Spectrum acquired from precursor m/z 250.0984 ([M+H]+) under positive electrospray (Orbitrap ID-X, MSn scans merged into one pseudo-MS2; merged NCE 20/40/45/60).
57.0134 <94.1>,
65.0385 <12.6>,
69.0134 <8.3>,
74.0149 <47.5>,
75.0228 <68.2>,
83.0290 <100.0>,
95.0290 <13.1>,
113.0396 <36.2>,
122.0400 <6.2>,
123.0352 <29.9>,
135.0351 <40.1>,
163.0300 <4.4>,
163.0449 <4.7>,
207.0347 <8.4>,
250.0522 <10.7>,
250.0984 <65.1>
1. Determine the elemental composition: C12H12FN3O2
2. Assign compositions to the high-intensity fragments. 95.0290 C6H4F+; 75.0228 C6H3+
3. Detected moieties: carboxylic acid, benzene ring, aryl fluoride
4. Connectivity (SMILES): CC(C)c1nc(C(=O)O)nn1-c1ccccc1F
